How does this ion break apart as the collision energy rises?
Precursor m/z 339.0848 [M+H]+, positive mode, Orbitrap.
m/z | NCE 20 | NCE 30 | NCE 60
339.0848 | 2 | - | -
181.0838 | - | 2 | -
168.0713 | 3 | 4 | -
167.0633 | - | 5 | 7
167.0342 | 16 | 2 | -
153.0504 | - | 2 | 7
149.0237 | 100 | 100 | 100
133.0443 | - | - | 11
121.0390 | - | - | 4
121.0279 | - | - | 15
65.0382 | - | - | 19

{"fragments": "167.0342 C8H7O4+; 149.0237 C8H5O3+; 133.0443 C9H6F+; 121.0279 C7H5O2+", "formula": "C17H13F3O4", "name": "2-((1-(2-(trifluoromethyl)phenyl)ethoxy)carbonyl)benzoic acid", "smiles": "CC(OC(=O)c1ccccc1C(=O)O)c1ccccc1C(F)(F)F"}
